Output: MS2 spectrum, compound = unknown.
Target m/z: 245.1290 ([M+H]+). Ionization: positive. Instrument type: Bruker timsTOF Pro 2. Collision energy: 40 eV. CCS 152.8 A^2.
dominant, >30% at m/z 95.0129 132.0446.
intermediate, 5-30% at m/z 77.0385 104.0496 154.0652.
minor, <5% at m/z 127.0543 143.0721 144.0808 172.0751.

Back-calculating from [M+H]+, 245.1290 - 1.0073 yields a neutral mass of 244.1217 Da.
Entry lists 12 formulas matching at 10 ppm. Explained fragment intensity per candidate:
C14H16N2O2 +2.2 ppm, 98%
C12H21O3P -4.5 ppm, 25%
C9H17ClN6 +5.7 ppm, 63%
C7H13FN8O +8.6 ppm, 76%
Top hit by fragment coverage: C14H16N2O2 [+2.2 ppm, RDBE 8]
Fragments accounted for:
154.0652 C11H8N+, loss of C3H9NO2
132.0446 C8H6NO+, loss of C6H11NO
104.0496 C7H6N+, loss of C7H11NO2
95.0129 C5H3O2+, loss of C9H14N2
77.0385 C6H5+, loss of C8H12N2O2; phenyl
Annotated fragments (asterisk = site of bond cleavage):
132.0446 *Cc1ccccc1NC(*)=O
104.0496 *Cc1ccccc1N*
95.0129 *C(=O)c1ccoc1
77.0385 *c1ccccc1*
Our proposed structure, CN(C)Cc1ccccc1NC(=O)c1ccoc1, matches the formula C14H16N2O2.
